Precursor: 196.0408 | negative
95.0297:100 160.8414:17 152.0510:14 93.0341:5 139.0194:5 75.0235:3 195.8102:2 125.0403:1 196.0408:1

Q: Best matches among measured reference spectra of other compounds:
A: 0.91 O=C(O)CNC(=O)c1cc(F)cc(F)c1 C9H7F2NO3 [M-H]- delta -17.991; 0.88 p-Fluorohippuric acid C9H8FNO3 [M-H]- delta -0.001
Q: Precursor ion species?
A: [M-H]-
Q: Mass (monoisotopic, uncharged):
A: 197.0488
Q: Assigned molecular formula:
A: C9H8FNO3
Q: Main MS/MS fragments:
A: 152.0510 C8H7FNO-, 95.0297 C6H4F-, 75.0235 C6H3-
Q: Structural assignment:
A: O=C(O)CNC(=O)c1cccc(F)c1
Q: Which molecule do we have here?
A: (3-Fluoro-benzoylamino)-acetic acid
Q: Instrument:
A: Orbitrap ID-X
Q: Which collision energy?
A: NCE 30
